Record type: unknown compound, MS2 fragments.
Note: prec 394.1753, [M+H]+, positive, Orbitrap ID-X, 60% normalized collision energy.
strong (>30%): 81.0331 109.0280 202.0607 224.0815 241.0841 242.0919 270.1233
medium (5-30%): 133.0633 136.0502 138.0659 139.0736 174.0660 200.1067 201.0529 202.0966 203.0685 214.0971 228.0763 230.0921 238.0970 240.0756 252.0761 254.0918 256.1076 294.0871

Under [M+H]+, neutral M equals 394.1753 - 1.0073 = 393.1680 Da.
44 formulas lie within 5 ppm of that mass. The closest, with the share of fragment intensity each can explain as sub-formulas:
C16H24N7O3P +0.5 ppm, 97%
C15H20FN9O3 +1.8 ppm, 98%
C22H23N3O4 -2.1 ppm, 100%
C15H23N9O2S -3.9 ppm, 98%
Rather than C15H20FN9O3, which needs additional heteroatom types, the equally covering C22H23N3O4 is selected (-2.1 ppm, RDBE 13).
Interpreting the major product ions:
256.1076 C14H14N3O2+, loss of C8H10O2
254.0918 C14H12N3O2+, loss of C8H12O2
242.0919 C13H12N3O2+, loss of C9H12O2
224.0815 C13H10N3O+, loss of C9H14O3
214.0971 C12H12N3O+, loss of C10H12O3
202.0607 C10H8N3O2+, loss of C12H16O2
201.0529 C10H7N3O2+, loss of C12H17O2
109.0280 C6H5O2+, loss of C16H19N3O2
81.0331 C5H5O+, loss of C17H19N3O3
Formula C22H23N3O4 - structure C=C(C)COc1ccc(-c2nc(N)ncc2Oc2ccccc2OCC)c(O)c1.
